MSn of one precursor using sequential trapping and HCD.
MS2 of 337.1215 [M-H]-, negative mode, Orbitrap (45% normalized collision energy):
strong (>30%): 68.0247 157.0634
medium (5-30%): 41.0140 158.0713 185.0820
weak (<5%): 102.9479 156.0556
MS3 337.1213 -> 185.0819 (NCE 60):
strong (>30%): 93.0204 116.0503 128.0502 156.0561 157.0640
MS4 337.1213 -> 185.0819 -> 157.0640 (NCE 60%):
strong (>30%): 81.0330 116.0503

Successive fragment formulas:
C19H18ClN4- -(C9H9Cl)-> C10H9N4- -(CH2N)-> C9H7N3-
Question: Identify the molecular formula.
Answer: C19H19ClN4
Question: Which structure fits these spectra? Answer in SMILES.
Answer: Clc1cccc(C2(CNC(c3ccccc3)c3ncn[nH]3)CC2)c1
